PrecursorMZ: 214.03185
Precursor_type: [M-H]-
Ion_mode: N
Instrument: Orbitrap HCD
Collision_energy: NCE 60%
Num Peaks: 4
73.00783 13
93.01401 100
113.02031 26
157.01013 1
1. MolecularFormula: C9H7F2NO3
2. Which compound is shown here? 2-[(3,5-difluorophenyl)formamido]acetic acid
3. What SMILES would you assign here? O=C(O)CNC(=O)c1cc(F)cc(F)c1
